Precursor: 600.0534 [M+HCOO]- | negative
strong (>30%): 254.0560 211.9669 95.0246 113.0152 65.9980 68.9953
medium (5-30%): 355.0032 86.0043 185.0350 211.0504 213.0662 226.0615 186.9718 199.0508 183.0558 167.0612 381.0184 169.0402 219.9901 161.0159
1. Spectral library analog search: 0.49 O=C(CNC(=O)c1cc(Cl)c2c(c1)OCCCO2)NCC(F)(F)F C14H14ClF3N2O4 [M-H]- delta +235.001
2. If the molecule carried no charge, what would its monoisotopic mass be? 555.0551
3. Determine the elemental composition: C22H17Cl2F6N3O3
4. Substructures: amide; benzene ring; trifluoromethyl; aryl chloride
5. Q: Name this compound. Fluralaner
6. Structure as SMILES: Cc1cc(C2=NOC(c3cc(Cl)cc(Cl)c3)(C(F)(F)F)C2)ccc1C(=O)NCC(=O)NCC(F)(F)F
7. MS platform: Orbitrap ID-X
8. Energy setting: 60% (normalized)
